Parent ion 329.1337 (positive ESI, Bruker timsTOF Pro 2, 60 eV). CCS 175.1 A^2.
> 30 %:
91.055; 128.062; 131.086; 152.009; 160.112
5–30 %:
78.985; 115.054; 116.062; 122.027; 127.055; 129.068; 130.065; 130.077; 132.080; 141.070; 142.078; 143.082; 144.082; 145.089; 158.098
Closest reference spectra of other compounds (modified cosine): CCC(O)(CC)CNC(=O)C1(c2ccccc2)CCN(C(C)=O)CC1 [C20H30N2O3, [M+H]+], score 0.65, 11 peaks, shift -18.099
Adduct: [M+H]+
Which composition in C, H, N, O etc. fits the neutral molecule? C15H21FN2O3S
Precursor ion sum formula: C15H22FN2O3S+
Peak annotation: 160.112 C11H14N+; 131.086 C10H11+; 128.062 C10H8+; 122.027 C3H8NO2S+; 91.055 C7H7+
Name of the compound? N-{2-[3-fluoro-3-(2-methylphenyl)pyrrolidin-1-yl]-2-oxoethyl}-N-methylmethanesulfonamide
Structural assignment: Cc1ccccc1C1(F)CCN(C(=O)CN(C)S(C)(=O)=O)C1
